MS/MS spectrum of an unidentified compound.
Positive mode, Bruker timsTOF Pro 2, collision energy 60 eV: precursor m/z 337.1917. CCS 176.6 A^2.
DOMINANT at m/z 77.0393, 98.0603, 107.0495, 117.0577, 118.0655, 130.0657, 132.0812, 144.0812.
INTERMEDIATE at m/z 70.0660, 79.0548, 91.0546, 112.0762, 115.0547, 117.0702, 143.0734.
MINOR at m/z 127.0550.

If [M+H]+ is correct, the neutral compound is 337.1917 - 1.0073 = 336.1844 Da.
31 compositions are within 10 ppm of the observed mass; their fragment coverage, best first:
C18H25FN2O3 -1.5 ppm, 89%
C21H24N2O2 +1.9 ppm, 89%
C14H21FN8O +6.5 ppm, 89%
Result: C21H24N2O2 (+1.9 ppm, RDBE 11). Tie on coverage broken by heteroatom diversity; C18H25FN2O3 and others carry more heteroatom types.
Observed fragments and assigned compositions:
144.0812 C10H10N+, loss of C11H15NO2
132.0812 C9H10N+, loss of C12H15NO2
130.0657 C9H8N+, loss of C12H17NO2
118.0655 C8H8N+, loss of C13H17NO2
117.0577 C8H7N+, loss of C13H18NO2
107.0495 C7H7O+, loss of C14H18N2O
98.0603 C5H8NO+, loss of C16H17NO
79.0548 C6H7+, loss of C15H18N2O2
77.0393 C6H5+, loss of C15H20N2O2; phenyl
The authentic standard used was 1-(2-{1-[(3-hydroxyphenyl)methyl]-2,3-dihydro-1H-indol-3-yl}ethyl)pyrrolidin-2-one, C21H24N2O2, SMILES O=C1CCCN1CCC1CN(Cc2cccc(O)c2)c2ccccc21.
